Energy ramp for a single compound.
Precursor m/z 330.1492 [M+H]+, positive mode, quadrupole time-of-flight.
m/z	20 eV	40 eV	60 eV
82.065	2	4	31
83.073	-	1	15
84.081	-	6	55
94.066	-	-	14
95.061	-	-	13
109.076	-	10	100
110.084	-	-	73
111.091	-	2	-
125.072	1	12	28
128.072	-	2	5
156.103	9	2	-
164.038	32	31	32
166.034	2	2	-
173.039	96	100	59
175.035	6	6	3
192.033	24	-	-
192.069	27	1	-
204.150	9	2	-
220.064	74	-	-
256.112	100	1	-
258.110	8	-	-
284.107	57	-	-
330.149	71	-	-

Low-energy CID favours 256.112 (C11H18N3O2S+), whereas high-energy CID favours 109.076 (C6H9N2+).
Elemental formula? C14H23N3O4S. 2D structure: CCOC(=O)C1CCCN(S(=O)(=O)c2c(C)nn(C)c2C)C1.
